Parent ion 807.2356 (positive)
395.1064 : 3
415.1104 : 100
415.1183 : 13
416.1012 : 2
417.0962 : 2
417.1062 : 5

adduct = [2M+Na]+
formula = C16H22F2N2O5S
precursor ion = C32H44F4N4NaO10S2+
smiles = COC(=O)C1CCN(S(=O)(=O)NC(C)c2ccc(OC(F)F)cc2)CC1
instrument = Bruker timsTOF Pro 2
collision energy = 20/40/60 eV combined
ccs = 264.0
